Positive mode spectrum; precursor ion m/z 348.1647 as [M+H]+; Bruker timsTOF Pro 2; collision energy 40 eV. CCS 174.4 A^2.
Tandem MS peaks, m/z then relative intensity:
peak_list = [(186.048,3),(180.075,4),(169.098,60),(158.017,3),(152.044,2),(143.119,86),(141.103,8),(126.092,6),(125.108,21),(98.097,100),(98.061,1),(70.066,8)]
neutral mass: 347.1569
precursor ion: C14H21F3N5O2+
fragments: 180.075 C6H9F3N3+; 169.098 C8H13N2O2+; 143.119 C7H15N2O+; 141.103 C7H13N2O+; 126.092 C7H12NO+; 125.108 C7H13N2+; 98.097 C6H12N+; 70.066 C4H8N+
formula: C14H20F3N5O2
rdbe: 6
groups: lactam, urea, pyrazole, trifluoromethyl
smiles: CCN1CCCC(NC(=O)Nc2cnn(CC)c2C(F)(F)F)C1=O
